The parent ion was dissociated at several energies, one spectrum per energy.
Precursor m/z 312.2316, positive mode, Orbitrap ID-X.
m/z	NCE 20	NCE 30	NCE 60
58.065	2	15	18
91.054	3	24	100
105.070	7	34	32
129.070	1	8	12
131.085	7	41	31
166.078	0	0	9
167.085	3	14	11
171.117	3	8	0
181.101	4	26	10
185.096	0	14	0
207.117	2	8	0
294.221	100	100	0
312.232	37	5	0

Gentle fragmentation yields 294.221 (C21H28N+) as the main ion, while stronger fragmentation makes 91.054 (C7H7+) the main ion.
How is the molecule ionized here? [M+H]+. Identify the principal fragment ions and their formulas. 294.221 C21H28N+, 185.096 C13H13O+, 181.101 C14H13+, 131.085 C10H11+, 129.070 C10H9+, 105.070 C8H9+, 91.054 C7H7+, 58.065 C3H8N+. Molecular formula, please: C21H29NO. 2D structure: CN(C)CCCC(C)(O)C(Cc1ccccc1)c1ccccc1.
